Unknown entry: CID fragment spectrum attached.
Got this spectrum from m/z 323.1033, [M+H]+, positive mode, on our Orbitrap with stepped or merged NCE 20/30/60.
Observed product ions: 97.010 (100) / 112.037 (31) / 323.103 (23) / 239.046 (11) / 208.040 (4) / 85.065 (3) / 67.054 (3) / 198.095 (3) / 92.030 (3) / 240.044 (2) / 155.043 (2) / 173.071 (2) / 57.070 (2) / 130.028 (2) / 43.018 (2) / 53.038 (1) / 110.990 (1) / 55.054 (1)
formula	C13H17F3N2O2S
smiles	O=C(NC1CCOCC1)N(Cc1ccsc1)CC(F)(F)F
